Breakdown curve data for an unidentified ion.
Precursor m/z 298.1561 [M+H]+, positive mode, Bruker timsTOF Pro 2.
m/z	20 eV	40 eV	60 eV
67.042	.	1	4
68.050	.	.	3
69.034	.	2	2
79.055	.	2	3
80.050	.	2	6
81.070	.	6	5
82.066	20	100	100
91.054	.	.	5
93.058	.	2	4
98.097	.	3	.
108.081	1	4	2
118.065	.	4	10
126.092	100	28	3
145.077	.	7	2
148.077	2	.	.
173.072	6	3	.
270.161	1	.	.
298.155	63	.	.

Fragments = 82.066 C5H8N+
Formula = C17H19N3O2
Smiles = Cc1ccc2oc(-c3noc(CC4CNCC4C)n3)cc2c1
